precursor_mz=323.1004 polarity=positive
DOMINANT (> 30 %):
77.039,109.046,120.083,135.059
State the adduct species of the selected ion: [M+H]+. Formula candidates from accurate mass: C16H13F3N2O2 (+0.7 ppm), C11H19FN4O2S2 (-0.7 ppm), C8H16Cl2N10 (-1.6 ppm), C13H22O5S2 (+7.0 ppm); 74 CHNOPSFCl formulas within 10 ppm. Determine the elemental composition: C16H13F3N2O2. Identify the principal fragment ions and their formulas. 77.039 C6H5+. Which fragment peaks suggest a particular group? 77.039 = phenyl. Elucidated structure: CC(=O)Nc1cc(F)c(F)cc1NC(=O)c1ccc(F)cc1C. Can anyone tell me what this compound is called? N-(2-acetamido-4,5-difluorophenyl)-4-fluoro-2-methylbenzamide. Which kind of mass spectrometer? Bruker timsTOF Pro 2. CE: 40 eV. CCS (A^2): 246.3.
